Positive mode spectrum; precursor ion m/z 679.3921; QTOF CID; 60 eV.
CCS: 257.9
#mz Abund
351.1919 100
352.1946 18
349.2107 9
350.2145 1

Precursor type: [2M+Na]+. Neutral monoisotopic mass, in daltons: 328.2012. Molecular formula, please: C17H24N6O.
